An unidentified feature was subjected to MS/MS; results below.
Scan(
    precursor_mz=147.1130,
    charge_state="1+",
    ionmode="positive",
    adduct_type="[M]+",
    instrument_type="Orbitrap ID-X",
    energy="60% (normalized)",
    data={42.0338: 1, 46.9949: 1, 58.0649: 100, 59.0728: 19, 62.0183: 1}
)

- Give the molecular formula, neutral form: C6H15N2O2+
- Annotated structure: C[N+](C)(C)NCCC(=O)O
- What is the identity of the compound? Mildronate
